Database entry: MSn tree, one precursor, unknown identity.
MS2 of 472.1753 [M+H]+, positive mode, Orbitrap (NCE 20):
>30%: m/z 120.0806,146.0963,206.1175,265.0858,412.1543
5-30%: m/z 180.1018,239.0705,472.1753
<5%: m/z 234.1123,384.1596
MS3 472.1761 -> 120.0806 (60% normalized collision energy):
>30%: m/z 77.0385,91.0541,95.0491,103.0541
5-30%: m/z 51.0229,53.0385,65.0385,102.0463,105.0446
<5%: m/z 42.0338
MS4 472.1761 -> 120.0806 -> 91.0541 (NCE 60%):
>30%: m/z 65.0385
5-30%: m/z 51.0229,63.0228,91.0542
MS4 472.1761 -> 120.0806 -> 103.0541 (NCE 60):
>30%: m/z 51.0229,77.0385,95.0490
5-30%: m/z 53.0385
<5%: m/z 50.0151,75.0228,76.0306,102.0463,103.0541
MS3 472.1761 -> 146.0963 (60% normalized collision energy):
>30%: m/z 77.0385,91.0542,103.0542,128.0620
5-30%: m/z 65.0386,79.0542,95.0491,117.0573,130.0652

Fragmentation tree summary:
C28H26NO6+ -(C20H16O6)-> C8H10N+ -(CH3N)-> C7H7+
C28H26NO6+ -(C20H16O6)-> C8H10N+ -(H3N)-> C8H7+
C28H26NO6+ -(C18H14O6)-> C10H12N+
Formula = C28H25NO6
Name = EiM07-19709
Smiles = COC(=O)C(Cc1ccccc1)NC(=O)C(C)Oc1ccc2c(-c3ccccc3)cc(=O)oc2c1
